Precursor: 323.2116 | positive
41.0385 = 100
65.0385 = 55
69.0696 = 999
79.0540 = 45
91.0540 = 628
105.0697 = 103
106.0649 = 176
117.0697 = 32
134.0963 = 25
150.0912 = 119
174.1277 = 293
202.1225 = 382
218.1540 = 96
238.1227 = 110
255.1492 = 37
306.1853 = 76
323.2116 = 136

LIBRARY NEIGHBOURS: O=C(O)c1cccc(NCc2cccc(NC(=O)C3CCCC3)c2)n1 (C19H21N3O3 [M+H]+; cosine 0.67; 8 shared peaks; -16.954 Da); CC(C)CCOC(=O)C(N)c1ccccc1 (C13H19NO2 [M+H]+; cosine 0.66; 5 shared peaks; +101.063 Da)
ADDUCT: [M+H]+
NEUTRAL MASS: 322.2045
FORMULA: C21H26N2O
PRECURSOR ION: C21H27N2O+
SMILES: CC(C1CC1)N(Cc1ccccc1)C(=O)CC(N)c1ccccc1
INSTRUMENT: Orbitrap ID-X, MSn scans merged into one pseudo-MS2
COLLISION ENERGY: stepped or merged NCE 15/20/40/60
